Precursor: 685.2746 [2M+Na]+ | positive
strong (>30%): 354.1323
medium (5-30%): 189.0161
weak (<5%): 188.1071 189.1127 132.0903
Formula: C18H21NO5. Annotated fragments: 354.1323 C18H21NNaO5+, 189.0161 C8H6NaO4+, 188.1071 C12H14NO+. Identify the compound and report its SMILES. Cc1coc(CC(=O)O)c1C(=O)N(C)c1ccc(OC(C)C)cc1. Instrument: Bruker timsTOF Pro 2. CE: 40 eV. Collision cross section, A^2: 272.4.
